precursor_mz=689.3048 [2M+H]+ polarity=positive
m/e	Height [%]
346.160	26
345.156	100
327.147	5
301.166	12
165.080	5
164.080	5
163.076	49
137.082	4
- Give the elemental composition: C17H20N4O4
- Give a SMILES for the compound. CCCOc1cccc(C(=O)N2Cc3nnc(C)n3CC2C(=O)O)c1
- Instrument: Bruker timsTOF Pro 2
- Collision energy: 40 eV
- Collision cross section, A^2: 257.5
